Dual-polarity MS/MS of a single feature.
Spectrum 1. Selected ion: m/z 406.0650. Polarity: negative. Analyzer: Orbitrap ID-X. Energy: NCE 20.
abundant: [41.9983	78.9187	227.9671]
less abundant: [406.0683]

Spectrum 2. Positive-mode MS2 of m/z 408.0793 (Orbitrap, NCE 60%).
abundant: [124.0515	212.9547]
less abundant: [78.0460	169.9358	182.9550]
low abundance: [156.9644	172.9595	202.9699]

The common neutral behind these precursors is 407.0723 from 406.0650 as [M-H]-; 407.0720 from 408.0793 as [M+H]+.
{"formula": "C19H22BrNO4", "fragments": "from the [M+H]+ precursor, 212.9547 C8H6BrO2+; 172.9595 C6H6BrO+; 169.9358 C6H3BrO+; 78.0460 C6H6+", "smiles": "COc1ccc(Br)c(C(=O)NCC(OCCO)c2ccc(C)cc2)c1"}
